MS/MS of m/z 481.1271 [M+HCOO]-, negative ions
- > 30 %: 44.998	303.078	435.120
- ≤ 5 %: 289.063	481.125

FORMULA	C22H25ClO7
NEUTRAL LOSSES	CH2O2 (formic acid from the adduct) to 435.120
CLASS	Diphenylmethanes
SMILES	CCOc1ccc(Cc2cc(C34OCC(CO)(O3)C(O)C(O)C4O)ccc2Cl)cc1
NAME	Ertugliflozin
INSTRUMENT	Orbitrap ID-X
COLLISION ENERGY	20% (normalized)
